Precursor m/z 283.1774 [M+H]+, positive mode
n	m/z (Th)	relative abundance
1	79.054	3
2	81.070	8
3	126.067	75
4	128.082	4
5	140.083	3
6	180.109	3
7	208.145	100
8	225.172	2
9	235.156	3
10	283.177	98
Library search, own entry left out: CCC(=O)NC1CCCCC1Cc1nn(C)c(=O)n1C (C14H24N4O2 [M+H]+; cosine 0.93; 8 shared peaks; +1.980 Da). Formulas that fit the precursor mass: C12H27ClN2O3 (-3.2 ppm), C13H22N4O3 (+3.3 ppm), C10H26N4O3S (-8.6 ppm); 12 CHNOPSFCl formulas within 10 ppm. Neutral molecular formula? C13H22N4O3. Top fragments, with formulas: 208.145 C11H18N3O+, 128.082 C5H10N3O+, 126.067 C5H8N3O+, 81.070 C6H9+. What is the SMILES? Cn1nc(CC2CCCCC2NC(=O)CO)n(C)c1=O. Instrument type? Bruker timsTOF Pro 2. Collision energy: stepped 20/40/60 eV. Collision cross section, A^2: 166.5.
